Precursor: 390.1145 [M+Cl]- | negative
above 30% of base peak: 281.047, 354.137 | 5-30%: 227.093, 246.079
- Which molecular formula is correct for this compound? C20H22ClN3O
- Known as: amodiaquine
- Structure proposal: CCN(CC)Cc1cc(Nc2ccnc3cc(Cl)ccc23)ccc1O
- Instrument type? Orbitrap ID-X
- CE: merged NCE 15/20/60
